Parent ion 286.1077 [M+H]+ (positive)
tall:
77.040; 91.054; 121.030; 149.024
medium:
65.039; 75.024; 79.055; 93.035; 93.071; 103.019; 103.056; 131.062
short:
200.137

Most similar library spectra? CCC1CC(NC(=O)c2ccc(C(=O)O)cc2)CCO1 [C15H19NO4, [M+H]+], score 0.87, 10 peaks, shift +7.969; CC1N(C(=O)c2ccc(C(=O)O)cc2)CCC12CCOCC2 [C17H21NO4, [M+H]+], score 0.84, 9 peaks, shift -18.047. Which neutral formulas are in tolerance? C16H15NO4 (+1.1 ppm), C8H20ClN5O2S (-7.7 ppm), C14H14F3NO2 (+9.7 ppm); 32 CHNOPSFCl formulas within 10 ppm. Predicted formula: C16H15NO4. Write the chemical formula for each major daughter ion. 149.024 C8H5O3+; 121.030 C7H5O2+; 103.056 C8H7+; 91.054 C7H7+; 77.040 C6H5+. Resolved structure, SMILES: O=C(O)c1ccc(C(=O)N2CCCC2c2ccco2)cc1. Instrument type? Bruker timsTOF Pro 2. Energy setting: 60 eV. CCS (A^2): 235.0.
